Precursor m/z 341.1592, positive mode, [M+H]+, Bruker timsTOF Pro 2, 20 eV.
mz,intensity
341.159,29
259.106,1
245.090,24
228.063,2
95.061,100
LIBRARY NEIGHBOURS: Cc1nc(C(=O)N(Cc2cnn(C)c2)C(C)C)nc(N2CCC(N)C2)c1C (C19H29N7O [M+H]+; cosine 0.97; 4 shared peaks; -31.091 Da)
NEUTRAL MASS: 340.1511
FORMULA: C16H19F3N4O
PRECURSOR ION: C16H20F3N4O+
FRAGMENTS: 245.090 C11H12F3N2O+, 95.061 C5H7N2+
RDBE: 8
NAME: N-[(1-methyl-1H-pyrazol-5-yl)methyl]-1-[3-(trifluoromethoxy)phenyl]pyrrolidin-3-amine
SMILES: Cn1nccc1CNC1CCN(c2cccc(OC(F)(F)F)c2)C1
